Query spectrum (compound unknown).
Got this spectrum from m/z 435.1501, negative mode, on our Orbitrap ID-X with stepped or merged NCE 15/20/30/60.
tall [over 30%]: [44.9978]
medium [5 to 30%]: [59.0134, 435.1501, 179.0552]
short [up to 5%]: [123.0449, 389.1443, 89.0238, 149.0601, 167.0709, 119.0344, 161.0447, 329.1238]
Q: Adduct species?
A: [M+HCOO]-
Q: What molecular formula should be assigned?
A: C17H26O10
Q: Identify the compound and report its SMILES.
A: CC(=O)OC1(C)CCC2(O)C=COC(OC3OC(CO)C(O)C(O)C3O)C21
Q: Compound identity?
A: reptoside
